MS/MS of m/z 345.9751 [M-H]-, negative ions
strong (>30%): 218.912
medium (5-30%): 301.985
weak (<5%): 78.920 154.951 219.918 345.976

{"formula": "C12H14BrNO4S", "precursor_ion": "C12H13BrNO4S-", "fragments": "301.985 C11H13BrNO2S-; 218.912 C6H4BrO2S-; 78.920 Br-", "smiles": "CC1CCN(S(=O)(=O)c2cc(Br)ccc2C(=O)O)C1", "name": "4-bromo-2-[(3-methylpyrrolidin-1-yl)sulfonyl]benzoic acid", "instrument": "Bruker timsTOF Pro 2", "collision_energy": "20 eV", "ccs": "163.8"}
